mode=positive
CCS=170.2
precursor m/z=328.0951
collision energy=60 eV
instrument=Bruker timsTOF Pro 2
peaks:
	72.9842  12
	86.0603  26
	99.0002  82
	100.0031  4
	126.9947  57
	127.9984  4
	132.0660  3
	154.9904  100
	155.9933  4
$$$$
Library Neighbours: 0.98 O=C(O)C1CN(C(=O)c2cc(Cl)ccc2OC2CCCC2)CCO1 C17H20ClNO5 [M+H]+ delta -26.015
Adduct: [M+H]+
Candidate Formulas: C10H15F2N3O7 (+0.1 ppm), C15H18ClNO5 (+1.4 ppm), C11H11F2N7O3 (-4.0 ppm); 68 CHNOPSFCl formulas within 10 ppm
Formula: C15H18ClNO5
Smiles: CC(C)Oc1ccc(Cl)cc1C(=O)N1CCOC(C(=O)O)C1
Name: 4-[5-chloro-2-(propan-2-yloxy)benzoyl]morpholine-2-carboxylic acid
